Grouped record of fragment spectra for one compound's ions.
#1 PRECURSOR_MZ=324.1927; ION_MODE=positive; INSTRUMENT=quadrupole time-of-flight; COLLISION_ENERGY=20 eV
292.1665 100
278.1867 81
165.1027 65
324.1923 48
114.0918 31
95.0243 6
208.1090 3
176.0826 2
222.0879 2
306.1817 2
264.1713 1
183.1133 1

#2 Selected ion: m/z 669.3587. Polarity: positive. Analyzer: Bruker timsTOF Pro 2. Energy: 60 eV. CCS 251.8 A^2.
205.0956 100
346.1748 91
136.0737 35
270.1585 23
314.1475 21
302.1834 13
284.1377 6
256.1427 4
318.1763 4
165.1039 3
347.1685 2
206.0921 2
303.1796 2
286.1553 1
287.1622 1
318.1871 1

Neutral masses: 323.1854 from 324.1927 as [M+H]+, 323.1847 from 669.3587 as [2M+Na]+.
Q: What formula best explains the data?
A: C16H25N3O4
Q: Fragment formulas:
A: from the [2M+Na]+ precursor, 346.1748 C16H25N3NaO4+; 314.1475 C15H21N3NaO3+; 302.1834 C15H25N3NaO2+; 270.1585 C14H21N3NaO+; 136.0737 C6H11NNaO+
Q: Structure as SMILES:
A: CCC(CC)n1ccc(C(=O)N2CCCC2(COC)C(=O)O)n1
